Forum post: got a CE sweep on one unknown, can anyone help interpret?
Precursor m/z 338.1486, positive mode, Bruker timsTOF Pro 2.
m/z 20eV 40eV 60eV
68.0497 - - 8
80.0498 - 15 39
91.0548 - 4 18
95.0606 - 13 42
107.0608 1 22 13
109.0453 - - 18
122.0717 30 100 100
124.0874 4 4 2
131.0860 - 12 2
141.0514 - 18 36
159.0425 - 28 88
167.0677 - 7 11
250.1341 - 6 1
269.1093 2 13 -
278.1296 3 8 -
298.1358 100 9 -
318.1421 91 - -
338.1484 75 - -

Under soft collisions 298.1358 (C17H17FN3O+) leads; under hard collisions 122.0717 (C6H8N3+) leads.
adduct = [M+H]+
formula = C17H18F3N3O
smiles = CC(Cc1cccc(C(F)(F)F)c1)C(=O)N1CCc2[nH]ncc2C1
